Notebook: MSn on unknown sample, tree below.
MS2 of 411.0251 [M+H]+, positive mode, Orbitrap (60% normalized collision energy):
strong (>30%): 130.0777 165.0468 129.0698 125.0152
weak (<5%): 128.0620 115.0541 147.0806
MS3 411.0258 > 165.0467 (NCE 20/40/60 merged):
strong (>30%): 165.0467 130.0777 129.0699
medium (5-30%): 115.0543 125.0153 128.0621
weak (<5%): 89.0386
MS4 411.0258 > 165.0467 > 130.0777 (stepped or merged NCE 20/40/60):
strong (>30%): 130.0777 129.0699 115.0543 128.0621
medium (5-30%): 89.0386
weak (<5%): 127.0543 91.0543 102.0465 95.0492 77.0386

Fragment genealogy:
C19H18Cl3N2S+ -(C9H8Cl2N2S)-> C10H10Cl+ -(Cl)-> C10H10+
formula: C19H17Cl3N2S
class: Phenylbutylamines
name: Butoconazole
smiles: Clc1ccc(CCC(Cn2ccnc2)Sc2c(Cl)cccc2Cl)cc1
